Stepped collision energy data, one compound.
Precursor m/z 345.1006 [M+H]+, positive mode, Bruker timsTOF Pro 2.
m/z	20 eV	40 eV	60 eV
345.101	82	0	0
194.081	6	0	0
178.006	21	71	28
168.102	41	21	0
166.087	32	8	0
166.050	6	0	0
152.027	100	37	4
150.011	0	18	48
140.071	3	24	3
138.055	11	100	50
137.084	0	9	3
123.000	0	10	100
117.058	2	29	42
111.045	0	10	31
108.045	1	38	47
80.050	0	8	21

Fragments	178.006 C9H5ClNO+, 168.102 C9H14NO2+, 166.087 C9H12NO2+, 152.027 C8H7ClN+, 150.011 C8H5ClN+, 140.071 C7H10NO2+, 138.055 C7H8NO2+, 117.058 C8H7N+
Formula	C18H17ClN2O3
Smiles	CCOc1ccc(NC(=O)c2cc3ccc(Cl)cc3[nH]2)cc1OC
